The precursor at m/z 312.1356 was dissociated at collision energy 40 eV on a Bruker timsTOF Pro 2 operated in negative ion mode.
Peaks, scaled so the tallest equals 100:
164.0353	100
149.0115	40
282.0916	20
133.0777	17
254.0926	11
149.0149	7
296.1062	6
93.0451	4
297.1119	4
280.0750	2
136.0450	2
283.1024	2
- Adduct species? [M-H]-
- Provide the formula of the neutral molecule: C17H19N3O3
- 2D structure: COc1cc(NC(=O)c2ccc(NC3CC3)nc2)cc(OC)c1
